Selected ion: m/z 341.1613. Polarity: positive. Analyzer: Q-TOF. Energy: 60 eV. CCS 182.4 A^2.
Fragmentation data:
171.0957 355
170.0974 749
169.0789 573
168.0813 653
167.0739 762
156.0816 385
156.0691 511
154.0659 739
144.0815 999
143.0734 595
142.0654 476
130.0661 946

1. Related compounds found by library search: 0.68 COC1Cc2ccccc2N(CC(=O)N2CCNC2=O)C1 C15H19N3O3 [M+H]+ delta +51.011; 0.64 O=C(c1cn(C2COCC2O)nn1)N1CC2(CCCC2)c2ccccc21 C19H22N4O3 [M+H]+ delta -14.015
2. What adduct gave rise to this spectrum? [M+H]+
3. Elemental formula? C18H20N4O3
4. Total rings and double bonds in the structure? 11
5. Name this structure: (3S,4R)-4-[4-({1',2'-dihydrospiro[cyclobutane-1,3'-indol]-1'-yl}carbonyl)-1H-1,2,3-triazol-1-yl]oxolan-3-ol
6. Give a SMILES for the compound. O=C(c1cn(C2COCC2O)nn1)N1CC2(CCC2)c2ccccc21
